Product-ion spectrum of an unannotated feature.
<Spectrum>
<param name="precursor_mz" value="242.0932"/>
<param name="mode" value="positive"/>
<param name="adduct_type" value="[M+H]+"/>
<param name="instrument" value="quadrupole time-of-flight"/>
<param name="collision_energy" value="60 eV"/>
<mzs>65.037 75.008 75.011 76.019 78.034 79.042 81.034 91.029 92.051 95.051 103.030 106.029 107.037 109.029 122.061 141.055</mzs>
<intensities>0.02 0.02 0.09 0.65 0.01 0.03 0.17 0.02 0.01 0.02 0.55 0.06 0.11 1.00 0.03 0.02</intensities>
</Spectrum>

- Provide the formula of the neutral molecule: C13H11N3O2
- Translate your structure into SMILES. C(=O)(c1occc1C)N(C)c1cc(C#N)ccn1
